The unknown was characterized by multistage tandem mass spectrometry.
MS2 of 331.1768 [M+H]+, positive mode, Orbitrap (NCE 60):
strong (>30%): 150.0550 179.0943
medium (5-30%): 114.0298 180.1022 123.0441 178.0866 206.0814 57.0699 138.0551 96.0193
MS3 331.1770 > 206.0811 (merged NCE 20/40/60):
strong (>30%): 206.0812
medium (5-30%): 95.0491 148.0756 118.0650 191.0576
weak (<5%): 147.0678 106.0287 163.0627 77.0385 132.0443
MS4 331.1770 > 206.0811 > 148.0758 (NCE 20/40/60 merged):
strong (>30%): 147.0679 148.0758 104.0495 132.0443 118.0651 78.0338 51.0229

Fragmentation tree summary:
C17H23N4O3+ -(C6H11N3)-> C11H12NO3+ -(C2H2O2)-> C9H10NO+
1. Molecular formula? C17H22N4O3
2. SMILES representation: COc1ccc2c(c1)N(C(=O)c1ncn(C(C)(C)C)n1)CC(C)O2
